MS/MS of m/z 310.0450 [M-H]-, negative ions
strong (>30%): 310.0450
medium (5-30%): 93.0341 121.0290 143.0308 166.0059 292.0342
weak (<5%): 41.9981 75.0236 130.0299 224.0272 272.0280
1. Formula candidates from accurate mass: C15H12ClF2NO2 (-0.6 ppm), C9H18N3O3PS2 (-1.4 ppm), C16H10FN3OS (-1.9 ppm); 33 CHNOPSFCl formulas within 5 ppm
2. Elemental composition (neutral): C15H12ClF2NO2
3. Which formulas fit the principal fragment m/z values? 292.0342 C15H9ClF2NO-; 272.0280 C15H8ClFNO-; 224.0272 C14H7ClN-; 166.0059 C8H5ClNO-; 121.0290 C7H5O2-; 93.0341 C6H5O-; 75.0236 C6H3-
4. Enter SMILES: Cc1ccc(Cl)cc1NC(=O)c1ccc(OC(F)F)cc1
5. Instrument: Orbitrap ID-X
6. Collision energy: stepped or merged NCE 20/45/60
